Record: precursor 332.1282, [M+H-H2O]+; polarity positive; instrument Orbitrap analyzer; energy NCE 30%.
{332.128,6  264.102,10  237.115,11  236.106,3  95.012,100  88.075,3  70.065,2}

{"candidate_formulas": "C21H19NO4 (+0.2 ppm), C9H22F2N5O5P (-3.4 ppm), C13H24Cl2F3N3 (+4.4 ppm), C14H16FN7O3 (+4.6 ppm); 34 CHNOPSFCl formulas within 5 ppm", "formula": "C21H19NO4", "precursor_ion": "C21H18NO3+", "fragments": "264.102 C17H14NO2+, 237.115 C16H15NO+, 95.012 C5H3O2+", "smiles": "Cc1ccc(C(=O)C(C)Oc2cccc(NC(=O)c3ccco3)c2)cc1"}
